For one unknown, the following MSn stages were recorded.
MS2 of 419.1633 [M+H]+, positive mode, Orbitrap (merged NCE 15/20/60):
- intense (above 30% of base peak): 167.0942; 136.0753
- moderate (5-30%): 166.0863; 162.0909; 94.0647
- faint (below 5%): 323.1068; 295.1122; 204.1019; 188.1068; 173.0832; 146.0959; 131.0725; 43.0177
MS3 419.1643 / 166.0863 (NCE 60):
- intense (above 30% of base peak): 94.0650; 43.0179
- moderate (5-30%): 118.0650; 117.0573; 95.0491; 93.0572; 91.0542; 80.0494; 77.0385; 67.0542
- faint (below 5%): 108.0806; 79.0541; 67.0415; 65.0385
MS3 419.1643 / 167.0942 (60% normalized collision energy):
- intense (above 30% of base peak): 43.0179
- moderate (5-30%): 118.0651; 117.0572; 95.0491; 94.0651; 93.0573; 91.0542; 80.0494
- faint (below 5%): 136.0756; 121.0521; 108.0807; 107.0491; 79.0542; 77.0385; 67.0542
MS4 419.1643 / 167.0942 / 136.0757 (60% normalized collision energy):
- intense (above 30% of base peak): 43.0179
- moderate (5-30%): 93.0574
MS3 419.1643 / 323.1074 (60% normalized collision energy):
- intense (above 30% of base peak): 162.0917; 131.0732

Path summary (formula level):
C21H27N2O5S+, minus C12H15NO3S gives C9H12NO2+
C21H27N2O5S+, minus C12H14NO3S gives C9H13NO2+, minus CH3O gives C8H10NO+
C21H27N2O5S+, minus C6H8O gives C15H19N2O4S+
- Formula: C21H26N2O5S
- Tentative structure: c12ccc(S(=O)(=O)N3CCOCC3c3ccc(C)o3)cc1CCN(C(C)=O)CC2
